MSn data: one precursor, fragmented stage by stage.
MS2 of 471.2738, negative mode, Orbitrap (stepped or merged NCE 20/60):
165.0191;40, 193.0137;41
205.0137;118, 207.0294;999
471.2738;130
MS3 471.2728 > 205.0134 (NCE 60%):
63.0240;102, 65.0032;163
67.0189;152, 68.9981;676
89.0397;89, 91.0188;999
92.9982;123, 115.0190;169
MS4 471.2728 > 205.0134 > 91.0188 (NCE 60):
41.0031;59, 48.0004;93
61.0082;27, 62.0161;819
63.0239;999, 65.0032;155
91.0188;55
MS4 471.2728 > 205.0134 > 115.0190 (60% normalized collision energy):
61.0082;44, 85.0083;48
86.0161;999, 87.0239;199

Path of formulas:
C28H39O6- -(C18H34O)-> C10H5O5-
Q: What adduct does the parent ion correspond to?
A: [M-H]-
Q: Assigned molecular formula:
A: C28H40O6
Q: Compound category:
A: Sesquiterpenoids
Q: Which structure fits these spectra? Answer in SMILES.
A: CC1(C)C2CCC(C)(O)C3CCC(C)(C(CC(C)C)c4c(O)c(C=O)c(O)c(C=O)c4O)C3C21
